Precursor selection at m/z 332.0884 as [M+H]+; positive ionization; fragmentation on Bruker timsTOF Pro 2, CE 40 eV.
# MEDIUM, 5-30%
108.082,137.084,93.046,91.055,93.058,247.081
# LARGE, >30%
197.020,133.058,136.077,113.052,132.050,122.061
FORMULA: C13H15F2N3O3S
SMILES: CCc1ccc(O)c(NS(=O)(=O)c2cnn(CC(F)F)c2)c1
